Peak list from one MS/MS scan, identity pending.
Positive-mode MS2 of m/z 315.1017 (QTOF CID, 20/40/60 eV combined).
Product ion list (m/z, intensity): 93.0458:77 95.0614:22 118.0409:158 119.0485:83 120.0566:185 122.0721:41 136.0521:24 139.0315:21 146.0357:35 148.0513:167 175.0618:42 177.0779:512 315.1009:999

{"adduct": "[M+H]+", "formula": "C16H15ClN4O", "name": "N-[1-(4-chlorophenyl)ethyl]-N-methyl-[1,2,4]triazolo[4,3-a]pyridine-6-carboxamide", "smiles": "CC(c1ccc(Cl)cc1)N(C)C(=O)c1ccc2nncn2c1"}
